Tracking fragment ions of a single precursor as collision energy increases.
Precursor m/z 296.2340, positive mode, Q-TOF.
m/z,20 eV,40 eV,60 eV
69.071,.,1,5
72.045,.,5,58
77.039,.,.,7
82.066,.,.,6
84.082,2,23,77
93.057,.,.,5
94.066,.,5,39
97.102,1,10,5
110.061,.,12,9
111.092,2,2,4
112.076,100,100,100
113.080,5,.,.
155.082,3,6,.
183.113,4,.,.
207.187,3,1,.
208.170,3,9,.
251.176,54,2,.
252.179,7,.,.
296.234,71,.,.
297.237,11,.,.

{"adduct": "[M+H]+", "fragments": "251.176 C14H23N2O2+; 112.076 C6H10NO+; 110.061 C6H8NO+; 97.102 C7H13+; 94.066 C6H8N+; 84.082 C5H10N+; 72.045 C3H6NO+", "formula": "C16H29N3O2", "smiles": "CN(C)C(=O)N1CCC(C(=O)NC2CCCCCC2)CC1"}
